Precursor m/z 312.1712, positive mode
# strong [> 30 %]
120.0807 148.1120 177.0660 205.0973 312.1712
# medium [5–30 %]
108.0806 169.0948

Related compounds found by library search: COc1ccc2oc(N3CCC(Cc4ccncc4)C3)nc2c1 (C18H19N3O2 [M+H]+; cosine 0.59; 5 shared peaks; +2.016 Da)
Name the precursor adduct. [M+H]+
Identify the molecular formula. C18H21N3O2
Q: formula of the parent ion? C18H22N3O2+
Annotated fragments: 205.0973 C11H13N2O2+; 177.0660 C9H9N2O2+; 148.1120 C10H14N+; 120.0807 C8H10N+; 108.0806 C7H10N+
Structure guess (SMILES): CN(CCCNc1cccc2c1NC(=O)CO2)c1ccccc1
Instrument: Orbitrap ID-X
Collision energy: 20% (normalized)
